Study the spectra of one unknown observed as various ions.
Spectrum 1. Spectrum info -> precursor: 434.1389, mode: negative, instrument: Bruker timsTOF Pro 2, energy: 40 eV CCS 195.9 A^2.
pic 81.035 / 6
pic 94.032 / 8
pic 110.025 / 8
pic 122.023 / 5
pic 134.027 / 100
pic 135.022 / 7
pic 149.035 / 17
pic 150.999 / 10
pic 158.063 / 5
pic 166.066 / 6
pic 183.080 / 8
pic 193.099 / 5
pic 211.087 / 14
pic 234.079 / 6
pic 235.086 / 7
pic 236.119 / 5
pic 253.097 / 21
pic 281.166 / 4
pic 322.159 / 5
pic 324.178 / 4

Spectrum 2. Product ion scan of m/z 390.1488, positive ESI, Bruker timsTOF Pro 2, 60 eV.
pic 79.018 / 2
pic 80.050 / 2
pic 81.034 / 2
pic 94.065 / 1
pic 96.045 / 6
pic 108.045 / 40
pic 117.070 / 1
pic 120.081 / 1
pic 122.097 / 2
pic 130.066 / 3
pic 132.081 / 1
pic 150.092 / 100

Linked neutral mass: 389.1407 from 434.1389 as [M+HCOO]-, 389.1415 from 390.1488 as [M+H]+
{"formula": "C19H23N3O4S", "fragments": "from the [M+HCOO]- precursor, 253.097 C15H13N2O2-; 211.087 C13H11N2O-; 149.035 C7H5N2O2-; 134.027 C4H8NO2S-; 94.032 C2H8NOS-", "smiles": "NC(=O)C1Cc2ccccc2CN1Cc1ccc(S(=O)(=O)N2CCCC2)o1"}
